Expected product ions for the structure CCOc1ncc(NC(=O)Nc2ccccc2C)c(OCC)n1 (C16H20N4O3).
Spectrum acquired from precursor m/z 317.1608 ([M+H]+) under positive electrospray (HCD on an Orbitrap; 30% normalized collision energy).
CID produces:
128.045; 1000 | 182.056; 527 | 156.076; 466 | 210.087; 431 | 154.024; 418 | 129.070; 360 | 317.160; 351 | 289.130; 218
